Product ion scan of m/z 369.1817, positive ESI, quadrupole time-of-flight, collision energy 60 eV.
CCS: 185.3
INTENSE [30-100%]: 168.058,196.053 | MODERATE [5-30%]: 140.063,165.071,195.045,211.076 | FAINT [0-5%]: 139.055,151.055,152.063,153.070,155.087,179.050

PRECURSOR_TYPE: [M+H]+. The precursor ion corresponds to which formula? C21H25N2O4+. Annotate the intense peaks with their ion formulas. 211.076 C14H11O2+; 196.053 C13H8O2+; 195.045 C13H7O2+; 168.058 C12H8O+; 165.071 C13H9+; 152.063 C12H8+; 140.063 C11H8+; 139.055 C11H7+. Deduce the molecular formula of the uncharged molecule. C21H24N2O4. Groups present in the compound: amide; alcohol; methoxy; benzene ring; pyrrolidine. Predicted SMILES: CNC(=O)CC1CN(C(=O)c2ccccc2-c2ccccc2OC)CC1O. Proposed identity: rac-2-[(3R,4S)-4-hydroxy-1-{2'-methoxy-[1,1'-biphenyl]-2-carbonyl}pyrrolidin-3-yl]-N-methylacetamide.
